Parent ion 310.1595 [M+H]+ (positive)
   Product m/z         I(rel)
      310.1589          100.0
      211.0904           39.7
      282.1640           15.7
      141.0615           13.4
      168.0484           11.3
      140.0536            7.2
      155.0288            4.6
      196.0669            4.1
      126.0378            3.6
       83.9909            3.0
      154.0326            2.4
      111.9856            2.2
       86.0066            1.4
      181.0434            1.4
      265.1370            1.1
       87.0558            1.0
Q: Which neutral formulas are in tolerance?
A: C8H23N9S2 (+1.4 ppm), C13H17F2N7 (+2.8 ppm), C12H22ClF2N5 (-3.1 ppm), C15H23N3O2S (+3.6 ppm); 27 CHNOPSFCl formulas within 10 ppm
Q: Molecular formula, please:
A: C15H23N3O2S
Q: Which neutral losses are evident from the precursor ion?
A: CO (carbon monoxide) to 282.1640
Q: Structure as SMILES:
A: CC(C)C1C(=O)NCCN1C(=O)c1cnc(C(C)(C)C)s1
Q: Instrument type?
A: Bruker timsTOF Pro 2
Q: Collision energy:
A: 20/40/60 eV combined
Q: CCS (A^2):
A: 176.5
